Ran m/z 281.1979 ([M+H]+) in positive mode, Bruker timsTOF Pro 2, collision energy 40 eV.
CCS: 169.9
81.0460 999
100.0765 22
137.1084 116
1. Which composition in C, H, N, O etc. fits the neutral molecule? C14H24N4O2
2. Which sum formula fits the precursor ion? C14H25N4O2+
3. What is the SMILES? COC1CC(C(N)=O)N(Cc2cnn(C(C)(C)C)c2)C1
